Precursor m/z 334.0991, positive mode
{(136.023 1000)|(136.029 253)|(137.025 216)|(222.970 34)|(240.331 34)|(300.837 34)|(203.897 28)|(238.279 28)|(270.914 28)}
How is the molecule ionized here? [M+Na]+
Which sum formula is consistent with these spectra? C17H17N3OS
Give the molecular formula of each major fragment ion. 136.023 C7H6NS+
Elucidated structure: c1cccc(Cc2nc(CNc3ccccc3SC)no2)c1
Instrument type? Bruker timsTOF Pro 2
Energy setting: 60 eV
Collision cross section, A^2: 168.9
